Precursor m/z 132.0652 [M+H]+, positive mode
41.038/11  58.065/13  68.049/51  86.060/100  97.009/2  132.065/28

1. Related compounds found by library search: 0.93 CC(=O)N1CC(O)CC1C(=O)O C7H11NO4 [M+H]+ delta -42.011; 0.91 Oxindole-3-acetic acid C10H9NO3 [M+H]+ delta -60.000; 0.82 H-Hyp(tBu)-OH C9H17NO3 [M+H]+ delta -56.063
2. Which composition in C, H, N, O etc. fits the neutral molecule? C5H9NO3
3. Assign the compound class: Amino acids, peptides, and analogues
4. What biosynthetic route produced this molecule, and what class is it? Amino acids and Peptides; Small peptides; Aminoacids
5. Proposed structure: O=C(O)C1CC(O)CN1
6. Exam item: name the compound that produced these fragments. L-Hydroxyproline
7. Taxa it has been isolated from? Vicia faba, Caenorhabditis elegans and 1 more
8. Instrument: Orbitrap ID-X
9. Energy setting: merged NCE 20/30/60
